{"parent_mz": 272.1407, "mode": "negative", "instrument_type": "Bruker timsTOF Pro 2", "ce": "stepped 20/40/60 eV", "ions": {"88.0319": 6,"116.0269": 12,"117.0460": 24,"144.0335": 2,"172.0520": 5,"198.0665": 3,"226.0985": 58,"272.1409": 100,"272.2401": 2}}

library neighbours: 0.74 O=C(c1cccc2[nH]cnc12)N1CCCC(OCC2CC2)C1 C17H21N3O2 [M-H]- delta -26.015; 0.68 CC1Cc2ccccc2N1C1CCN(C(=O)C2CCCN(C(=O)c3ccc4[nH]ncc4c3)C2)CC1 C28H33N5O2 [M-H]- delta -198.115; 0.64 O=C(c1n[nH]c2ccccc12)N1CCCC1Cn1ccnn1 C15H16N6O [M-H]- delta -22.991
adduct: [M-H]-
candidate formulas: C7H21ClFN7O (-0.1 ppm), C15H19N3O2 (+0.9 ppm), C10H20ClN7 (+4.0 ppm), C8H16FN9O (+6.6 ppm); 13 CHNOPSFCl formulas within 10 ppm
formula: C15H19N3O2
smiles: C(C)OC1CCCN(C(=O)c2n[nH]c3ccccc23)C1
